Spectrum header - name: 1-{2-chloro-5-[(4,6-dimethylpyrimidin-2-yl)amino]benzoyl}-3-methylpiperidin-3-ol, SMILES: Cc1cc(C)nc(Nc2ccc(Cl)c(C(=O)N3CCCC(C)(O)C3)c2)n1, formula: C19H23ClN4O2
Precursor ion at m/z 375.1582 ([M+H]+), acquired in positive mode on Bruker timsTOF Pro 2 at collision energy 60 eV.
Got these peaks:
#m/z	abundance	annotation
197.0952	100
232.0645	88	C12H11ClN3+
217.0408	46	C13H10ClO+
196.0878	38	C12H10N3+
192.0334	16
231.0565	14
167.0256	13
216.0350	9
156.0687	7
190.0297	7
168.0331	7
191.0365	6	C10H8ClN2+
182.0718	5	C11H8N3+
215.0376	5	C12H8ClN2+
169.0767	5
155.0620	5
Ion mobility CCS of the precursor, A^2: 189.9
